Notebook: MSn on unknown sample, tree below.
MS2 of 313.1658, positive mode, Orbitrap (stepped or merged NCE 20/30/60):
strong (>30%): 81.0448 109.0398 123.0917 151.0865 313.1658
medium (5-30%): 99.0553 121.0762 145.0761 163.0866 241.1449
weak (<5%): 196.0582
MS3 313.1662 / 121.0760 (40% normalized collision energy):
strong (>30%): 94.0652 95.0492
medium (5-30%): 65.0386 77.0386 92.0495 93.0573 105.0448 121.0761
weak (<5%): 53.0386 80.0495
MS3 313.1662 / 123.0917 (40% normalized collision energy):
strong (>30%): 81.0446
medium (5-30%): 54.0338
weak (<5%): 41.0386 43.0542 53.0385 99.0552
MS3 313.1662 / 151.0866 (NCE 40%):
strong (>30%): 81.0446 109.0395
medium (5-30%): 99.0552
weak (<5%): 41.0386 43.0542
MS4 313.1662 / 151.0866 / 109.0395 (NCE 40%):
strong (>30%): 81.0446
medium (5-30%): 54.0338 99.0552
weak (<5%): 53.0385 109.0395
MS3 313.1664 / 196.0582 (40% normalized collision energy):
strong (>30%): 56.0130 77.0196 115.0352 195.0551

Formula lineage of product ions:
C17H21N4O2+, minus C10H12N2O2 gives C7H9N2+
C17H21N4O2+, minus C10H10N2O2 gives C7H11N2+
C17H21N4O2+, minus C9H10N2O gives C8H11N2O+, minus C3H6 gives C5H5N2O+
State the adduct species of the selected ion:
[M+H]+
Give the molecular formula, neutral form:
C17H20N4O2
Any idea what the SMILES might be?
CC(C)n1ccc(CC(=O)N2CCC(=O)Nc3ccccc32)n1
